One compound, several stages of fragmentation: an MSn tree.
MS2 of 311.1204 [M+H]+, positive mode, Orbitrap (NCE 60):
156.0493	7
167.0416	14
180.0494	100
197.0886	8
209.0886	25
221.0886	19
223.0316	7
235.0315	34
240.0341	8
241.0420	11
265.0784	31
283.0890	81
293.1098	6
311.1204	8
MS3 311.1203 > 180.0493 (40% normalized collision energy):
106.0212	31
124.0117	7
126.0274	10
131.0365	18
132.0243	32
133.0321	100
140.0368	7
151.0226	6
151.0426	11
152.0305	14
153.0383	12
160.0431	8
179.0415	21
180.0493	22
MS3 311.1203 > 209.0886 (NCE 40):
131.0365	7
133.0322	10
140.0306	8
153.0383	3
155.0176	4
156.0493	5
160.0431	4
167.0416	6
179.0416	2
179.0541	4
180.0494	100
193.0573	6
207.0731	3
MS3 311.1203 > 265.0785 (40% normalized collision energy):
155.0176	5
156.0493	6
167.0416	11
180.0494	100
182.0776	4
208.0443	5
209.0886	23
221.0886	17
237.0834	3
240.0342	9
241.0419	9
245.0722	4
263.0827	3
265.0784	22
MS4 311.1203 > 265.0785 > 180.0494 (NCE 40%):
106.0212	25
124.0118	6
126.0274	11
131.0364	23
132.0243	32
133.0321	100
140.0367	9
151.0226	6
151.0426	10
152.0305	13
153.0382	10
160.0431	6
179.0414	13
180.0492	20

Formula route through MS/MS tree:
C15H17F2N2O3+ -(C4H6O3)-> C11H11F2N2+
C15H17F2N2O3+ -(C2H6O)-> C13H11F2N2O2+
Q: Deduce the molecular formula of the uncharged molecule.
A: C15H16F2N2O3
Q: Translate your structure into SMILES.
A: c1(C(=O)O)cn(CC)c2c(F)c(NCCC)c(F)cc2c1=O
